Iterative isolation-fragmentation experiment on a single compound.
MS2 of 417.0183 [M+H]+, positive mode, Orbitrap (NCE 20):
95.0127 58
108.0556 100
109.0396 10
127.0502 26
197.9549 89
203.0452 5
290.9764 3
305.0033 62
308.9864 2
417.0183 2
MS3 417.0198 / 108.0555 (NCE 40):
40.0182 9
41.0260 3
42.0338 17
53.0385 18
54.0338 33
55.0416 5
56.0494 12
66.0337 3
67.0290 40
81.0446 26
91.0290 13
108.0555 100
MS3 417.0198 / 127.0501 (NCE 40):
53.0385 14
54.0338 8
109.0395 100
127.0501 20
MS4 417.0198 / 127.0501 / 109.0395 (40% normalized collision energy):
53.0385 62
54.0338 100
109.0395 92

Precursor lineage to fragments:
C17H14BrN4O4+, minus C12H8BrNO4 gives C5H6N3+
FORMULA	C17H13BrN4O4
SMILES	Cc1cc(C(=O)NN=Cc2cc(Br)ccc2OC(=O)c2ccco2)n[nH]1
